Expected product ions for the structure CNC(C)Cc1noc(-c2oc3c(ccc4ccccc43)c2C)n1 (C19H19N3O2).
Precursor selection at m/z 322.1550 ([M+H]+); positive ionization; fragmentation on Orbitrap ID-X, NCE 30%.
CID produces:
+++ (>30%): 58.0649 [C3H8N+] 97.0757 209.0599
++ (5-30%): 305.1292 [C19H17N2O2+] 322.1557 [C19H20N3O2+]
+ (<5%): 115.0866 140.0817 [C6H10N3O+] 183.0806 [C13H11O+] 189.0660 196.0754 226.0871 265.0974 [C16H13N2O2+]
